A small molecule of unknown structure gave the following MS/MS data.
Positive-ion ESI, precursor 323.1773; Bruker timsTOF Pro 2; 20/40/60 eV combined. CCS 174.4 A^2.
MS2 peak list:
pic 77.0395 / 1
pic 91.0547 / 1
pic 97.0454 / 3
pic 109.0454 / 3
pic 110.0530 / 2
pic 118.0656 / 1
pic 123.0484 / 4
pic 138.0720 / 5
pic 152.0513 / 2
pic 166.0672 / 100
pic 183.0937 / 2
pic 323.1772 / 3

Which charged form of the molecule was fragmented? [M+H]+
Mass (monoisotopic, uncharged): 322.1693
Can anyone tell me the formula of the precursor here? C17H24FN2O3+
Fragmentation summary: 166.0672 C9H9FNO+; 138.0720 C8H9FN+; 123.0484 C7H6FN+; 97.0454 C6H6F+
Looking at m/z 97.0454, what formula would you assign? C6H6F+
Seeing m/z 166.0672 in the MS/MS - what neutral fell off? C8H15NO2
Characteristic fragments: 109.0454 = fluorobenzyl
Suggest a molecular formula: C17H23FN2O3
Unsaturation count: 7
Detected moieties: carboxylic acid; amide; aniline nitrogen; benzene ring; aryl fluoride
Top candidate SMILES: CN(C)c1ccc(C(=O)NC2(CC(=O)O)CCCCC2)c(F)c1
Compound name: 2-{1-[4-(dimethylamino)-2-fluorobenzamido]cyclohexyl}acetic acid
